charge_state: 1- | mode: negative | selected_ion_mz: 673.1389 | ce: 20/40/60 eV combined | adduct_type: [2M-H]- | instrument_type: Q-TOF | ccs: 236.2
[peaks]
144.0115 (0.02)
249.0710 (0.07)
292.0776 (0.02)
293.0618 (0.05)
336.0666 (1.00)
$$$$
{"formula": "C14H15N3O5S", "rdbe": "9", "groups": "carboxylic acid; amide; sulfonamide; benzene ring", "smiles": "Cn1cc(S(=O)(=O)NCc2ccc(C(=O)O)cc2)cc1C(N)=O"}
